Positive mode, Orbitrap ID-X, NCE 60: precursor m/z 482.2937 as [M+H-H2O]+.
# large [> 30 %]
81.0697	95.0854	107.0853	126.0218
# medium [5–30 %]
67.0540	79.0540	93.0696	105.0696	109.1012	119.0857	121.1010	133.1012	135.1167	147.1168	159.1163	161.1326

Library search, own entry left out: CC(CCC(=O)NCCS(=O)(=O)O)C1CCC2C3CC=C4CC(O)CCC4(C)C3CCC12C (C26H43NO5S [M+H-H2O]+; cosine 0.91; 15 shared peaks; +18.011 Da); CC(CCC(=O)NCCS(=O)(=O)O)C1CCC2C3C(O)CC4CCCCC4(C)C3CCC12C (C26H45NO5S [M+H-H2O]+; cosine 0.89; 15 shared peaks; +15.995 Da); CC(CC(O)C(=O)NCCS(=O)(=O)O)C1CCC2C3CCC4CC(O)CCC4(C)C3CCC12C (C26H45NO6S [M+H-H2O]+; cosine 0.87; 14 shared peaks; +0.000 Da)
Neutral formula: C26H45NO6S
Neutral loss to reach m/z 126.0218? C24H36O2
Compute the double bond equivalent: 5
Class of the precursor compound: Bile acids, alcohols and derivatives
Biosynthetic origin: Terpenoids / Steroids
Structure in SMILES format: O=S(=O)(O)CCNC(=O)CCC(C)C1CCC2C3CCC4CC(O)CCC4(C)C3CC(O)C12C
Name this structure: Taurodeoxycholic acid
Most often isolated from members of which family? Hominidae
